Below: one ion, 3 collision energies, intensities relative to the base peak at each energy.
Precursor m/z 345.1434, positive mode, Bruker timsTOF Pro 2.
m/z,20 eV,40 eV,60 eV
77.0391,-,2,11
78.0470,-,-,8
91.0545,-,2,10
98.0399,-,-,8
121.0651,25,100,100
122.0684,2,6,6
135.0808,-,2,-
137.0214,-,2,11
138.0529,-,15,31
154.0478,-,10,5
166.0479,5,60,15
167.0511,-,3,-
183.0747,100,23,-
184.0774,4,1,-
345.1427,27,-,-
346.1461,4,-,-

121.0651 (C8H9O+) becomes the base peak at high energy, while 183.0747 (C6H10F3N2O+) holds that role at low energy.
Question: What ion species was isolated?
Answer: [M+H]+
Question: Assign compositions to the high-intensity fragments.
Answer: 183.0747 C6H10F3N2O+, 166.0479 C6H7F3NO+, 138.0529 C5H7F3N+, 137.0214 C5H4F3O+, 121.0651 C8H9O+, 91.0545 C7H7+, 77.0391 C6H5+
Question: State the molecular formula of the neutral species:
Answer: C16H19F3N2O3
Question: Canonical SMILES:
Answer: COc1ccc(CCC(=O)N2CC(C(N)=O)C(C(F)(F)F)C2)cc1
